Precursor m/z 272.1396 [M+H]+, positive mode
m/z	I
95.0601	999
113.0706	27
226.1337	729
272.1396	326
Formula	C15H17N3O2
Smiles	Cn1ccc(CN2CCC(C(=O)O)c3ccccc32)n1
Instrument	Orbitrap ID-X
Collision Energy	NCE 20
